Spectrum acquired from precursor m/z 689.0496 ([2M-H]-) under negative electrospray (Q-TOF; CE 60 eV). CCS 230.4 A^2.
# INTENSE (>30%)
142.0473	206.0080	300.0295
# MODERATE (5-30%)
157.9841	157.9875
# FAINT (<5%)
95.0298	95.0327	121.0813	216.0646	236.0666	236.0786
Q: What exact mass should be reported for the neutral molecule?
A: 345.0283
Q: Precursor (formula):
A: C28H19F6N2O8S2-
Q: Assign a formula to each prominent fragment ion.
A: 157.9841 C6H3FO2S-; 142.0473 C7H6F2N-; 95.0298 C6H4F-
Q: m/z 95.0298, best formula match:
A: C6H4F-
Q: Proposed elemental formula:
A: C14H10F3NO4S
Q: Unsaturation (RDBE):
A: 9
Q: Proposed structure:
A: CN(c1ccc(F)c(F)c1)S(=O)(=O)c1ccc(F)c(C(=O)O)c1
